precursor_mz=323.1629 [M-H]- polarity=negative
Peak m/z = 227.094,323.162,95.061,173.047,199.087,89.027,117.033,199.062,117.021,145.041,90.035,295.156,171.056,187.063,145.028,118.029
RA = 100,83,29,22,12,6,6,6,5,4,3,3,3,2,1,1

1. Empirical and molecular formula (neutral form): C17H20N6O
2. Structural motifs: amide, benzene ring, piperidine, pyrazole
3. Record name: 5-[3-(3,5-dimethyl-1H-pyrazol-1-yl)piperidine-1-carbonyl]-1H-1,2,3-benzotriazole
4. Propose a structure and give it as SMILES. c12cc(C(=O)N3CCCC(n4nc(C)cc4C)C3)ccc1[nH]nn2
5. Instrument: Bruker timsTOF Pro 2
6. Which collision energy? 40 eV
7. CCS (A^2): 184.1
